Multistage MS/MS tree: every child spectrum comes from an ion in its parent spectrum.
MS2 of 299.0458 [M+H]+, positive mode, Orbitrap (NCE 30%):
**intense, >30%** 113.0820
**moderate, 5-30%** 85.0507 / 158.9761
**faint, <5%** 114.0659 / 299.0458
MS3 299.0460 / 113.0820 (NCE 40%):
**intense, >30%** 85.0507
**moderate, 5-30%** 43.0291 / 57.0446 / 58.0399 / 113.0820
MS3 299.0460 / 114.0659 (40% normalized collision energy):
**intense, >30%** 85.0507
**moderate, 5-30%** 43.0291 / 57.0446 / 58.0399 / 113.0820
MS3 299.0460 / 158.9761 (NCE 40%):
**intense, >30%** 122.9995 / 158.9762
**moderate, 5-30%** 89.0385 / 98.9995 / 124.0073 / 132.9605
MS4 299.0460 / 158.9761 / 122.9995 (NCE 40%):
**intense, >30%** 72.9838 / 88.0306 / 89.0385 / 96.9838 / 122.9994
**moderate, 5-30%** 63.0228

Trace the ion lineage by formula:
C12H13Cl2N4O+, minus C8H4Cl2O gives C4H9N4+
C12H13Cl2N4O+, minus C5H8N4O gives C7H5Cl2+, minus ClH gives C7H4Cl+
FORMULA: C12H12Cl2N4O
SMILES: n1ncn(CC)c1NC(=O)Cc1ccc(Cl)c(Cl)c1
